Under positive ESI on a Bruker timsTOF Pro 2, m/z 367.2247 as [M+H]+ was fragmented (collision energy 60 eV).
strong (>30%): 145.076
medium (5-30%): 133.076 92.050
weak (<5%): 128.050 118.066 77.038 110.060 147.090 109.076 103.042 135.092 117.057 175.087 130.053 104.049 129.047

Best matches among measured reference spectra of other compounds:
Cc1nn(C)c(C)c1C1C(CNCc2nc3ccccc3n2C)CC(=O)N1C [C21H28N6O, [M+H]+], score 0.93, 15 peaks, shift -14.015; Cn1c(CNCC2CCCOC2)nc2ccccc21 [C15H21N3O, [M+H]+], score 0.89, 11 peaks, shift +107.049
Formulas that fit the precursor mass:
C17H35FN2OS2 (-0.2 ppm), C17H27FN6O2 (-1.4 ppm), C20H26N6O (+1.7 ppm); 37 CHNOPSFCl formulas within 10 ppm
Assigned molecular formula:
C20H26N6O
Do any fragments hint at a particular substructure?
77.038 = phenyl
Annotation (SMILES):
Cc1c(C2C(CNCc3nc4ccccc4n3C)CC(=O)N2C)cnn1C
